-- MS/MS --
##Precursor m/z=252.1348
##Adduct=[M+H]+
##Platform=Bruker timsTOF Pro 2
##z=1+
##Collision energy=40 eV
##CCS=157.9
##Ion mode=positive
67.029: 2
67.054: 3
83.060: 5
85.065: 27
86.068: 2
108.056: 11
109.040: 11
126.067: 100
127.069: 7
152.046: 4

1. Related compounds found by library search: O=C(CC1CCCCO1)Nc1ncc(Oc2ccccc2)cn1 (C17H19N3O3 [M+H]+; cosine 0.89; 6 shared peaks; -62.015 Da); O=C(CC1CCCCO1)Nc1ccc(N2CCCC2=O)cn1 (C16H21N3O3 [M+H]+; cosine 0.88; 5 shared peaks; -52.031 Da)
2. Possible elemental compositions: C12H17N3O3 (+2.1 ppm), C10H19F2N3S (+3.0 ppm), C10H22NO4P (-4.5 ppm), C11H22ClNO3 (-5.2 ppm); 9 CHNOPSFCl formulas within 10 ppm
3. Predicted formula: C12H17N3O3
4. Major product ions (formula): 152.046 C6H6N3O2+, 126.067 C5H8N3O+, 109.040 C5H5N2O+, 108.056 C5H6N3+, 85.065 C5H9O+, 83.060 C4H7N2+, 67.054 C5H7+
5. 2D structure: O=c1nc(NC(=O)CC2CCCCO2)cc(C)[nH]1
